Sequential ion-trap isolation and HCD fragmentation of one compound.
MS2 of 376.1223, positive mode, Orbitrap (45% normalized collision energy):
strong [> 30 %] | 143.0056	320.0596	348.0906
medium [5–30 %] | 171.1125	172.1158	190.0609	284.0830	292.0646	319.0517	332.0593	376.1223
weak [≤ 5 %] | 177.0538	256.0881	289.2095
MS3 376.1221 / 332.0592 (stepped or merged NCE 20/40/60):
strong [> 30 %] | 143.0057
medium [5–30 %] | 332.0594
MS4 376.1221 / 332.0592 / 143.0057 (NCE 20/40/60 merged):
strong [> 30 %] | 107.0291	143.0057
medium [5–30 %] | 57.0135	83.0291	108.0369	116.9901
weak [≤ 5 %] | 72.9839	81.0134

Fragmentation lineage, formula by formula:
C19H20ClFN3O2+, minus C3H8 gives C16H12ClFN3O2+, minus C9H7N3O2 gives C7H5ClF+
{"adduct": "[M+H]+", "formula": "C19H19ClFN3O2", "smiles": "CCOc1cc2ncnc(NCc3c(F)cccc3Cl)c2cc1OCC", "name": "N-(2-chloro-6-fluorobenzyl)-6,7-diethoxyquinazolin-4-amine"}
